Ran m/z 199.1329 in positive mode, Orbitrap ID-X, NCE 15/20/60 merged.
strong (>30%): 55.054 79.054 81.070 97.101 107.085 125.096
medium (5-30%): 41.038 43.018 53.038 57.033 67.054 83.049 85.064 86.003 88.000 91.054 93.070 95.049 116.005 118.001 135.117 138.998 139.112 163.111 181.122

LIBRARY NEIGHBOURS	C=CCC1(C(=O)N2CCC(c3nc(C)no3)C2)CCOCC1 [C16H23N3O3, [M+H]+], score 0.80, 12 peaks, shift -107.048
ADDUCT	[M+H-H2O]+
NEUTRAL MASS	216.1362
FORMULA	C11H20O4
CLASS	Organoheterocyclic compounds / Oxolanes
GROUPS	carboxylic acid; alcohol
SMILES	CCC(O)CC1CCC(C(C)C(=O)O)O1
NAME	Homononactinic acid
